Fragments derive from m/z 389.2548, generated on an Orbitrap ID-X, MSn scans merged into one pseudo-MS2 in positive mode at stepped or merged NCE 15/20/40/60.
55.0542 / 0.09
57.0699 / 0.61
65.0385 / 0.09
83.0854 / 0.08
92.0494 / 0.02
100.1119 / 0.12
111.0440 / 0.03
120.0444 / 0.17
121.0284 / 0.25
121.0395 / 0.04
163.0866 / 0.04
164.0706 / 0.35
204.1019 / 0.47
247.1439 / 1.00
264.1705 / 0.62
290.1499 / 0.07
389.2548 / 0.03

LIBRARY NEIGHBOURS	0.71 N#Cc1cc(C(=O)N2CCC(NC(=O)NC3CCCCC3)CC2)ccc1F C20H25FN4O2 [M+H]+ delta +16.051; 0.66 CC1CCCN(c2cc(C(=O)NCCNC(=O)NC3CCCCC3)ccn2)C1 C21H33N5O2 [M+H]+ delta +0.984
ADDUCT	[M+H]+
NEUTRAL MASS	388.2474
FORMULA	C21H32N4O3
FRAGMENTS	264.1705 C14H22N3O2+; 247.1439 C14H19N2O2+; 57.0699 C4H9+
SMILES	CC(C)(C)C(=O)Nc1ccc(C(=O)NCCNC(=O)NC2CCCCC2)cc1
